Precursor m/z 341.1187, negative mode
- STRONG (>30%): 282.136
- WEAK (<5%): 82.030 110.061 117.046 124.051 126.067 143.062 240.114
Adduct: [M-H]-
Neutral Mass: 342.1263
Formula: C16H18N6OS
Fragments: 240.114 C14H14N3O-, 143.062 C9H7N2-, 117.046 C7H5N2-, 110.061 C6H8NO-
Smiles: C(=O)(CN1CCCN(c2ccccc2C#N)CC1)Nc1nncs1
Name: 2-[4-(2-cyanophenyl)-1,4-diazepan-1-yl]-N-(1,3,4-thiadiazol-2-yl)acetamide
Instrument: Bruker timsTOF Pro 2
Collision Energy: 40 eV
Ccs: 180.5
